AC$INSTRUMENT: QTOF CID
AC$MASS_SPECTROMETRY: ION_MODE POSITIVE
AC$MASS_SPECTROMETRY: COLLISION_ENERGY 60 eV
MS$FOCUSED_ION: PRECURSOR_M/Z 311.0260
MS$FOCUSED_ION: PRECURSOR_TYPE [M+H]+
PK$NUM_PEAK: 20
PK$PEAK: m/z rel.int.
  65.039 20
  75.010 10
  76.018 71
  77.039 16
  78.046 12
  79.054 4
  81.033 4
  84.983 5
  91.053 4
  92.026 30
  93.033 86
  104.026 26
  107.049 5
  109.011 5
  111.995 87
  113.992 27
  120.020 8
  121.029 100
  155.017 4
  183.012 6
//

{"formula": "C13H11ClN2O3S", "fragments": "111.995 C5H3ClN+, 77.039 C6H5+, 76.018 C5H2N+", "groups": "amide, sulfone, benzene ring, pyridine, aryl chloride", "smiles": "CS(=O)(=O)c1ccc(C(=O)Nc2ccc(Cl)cn2)cc1"}
